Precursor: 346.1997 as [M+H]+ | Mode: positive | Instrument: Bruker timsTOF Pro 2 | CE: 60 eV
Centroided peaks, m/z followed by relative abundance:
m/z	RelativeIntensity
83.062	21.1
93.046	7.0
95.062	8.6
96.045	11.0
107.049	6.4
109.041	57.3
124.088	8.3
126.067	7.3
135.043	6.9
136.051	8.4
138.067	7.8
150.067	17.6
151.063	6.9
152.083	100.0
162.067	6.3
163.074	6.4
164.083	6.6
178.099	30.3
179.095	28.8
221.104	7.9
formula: C16H23N7O2
smiles: COc1ccnc(N2CCN(C(=O)C(C(C)C)n3cncn3)CC2)n1
